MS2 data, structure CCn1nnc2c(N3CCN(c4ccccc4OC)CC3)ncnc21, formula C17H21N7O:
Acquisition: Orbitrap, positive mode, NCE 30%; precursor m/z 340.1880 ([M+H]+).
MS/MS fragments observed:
191.1038   100 C8H11N6+
135.0663   17
217.1198   14 C10H13N6+
340.1879   10 C17H22N7O+
150.0912   8 C9H12NO+
176.1070   3 C11H14NO+
161.0820   2
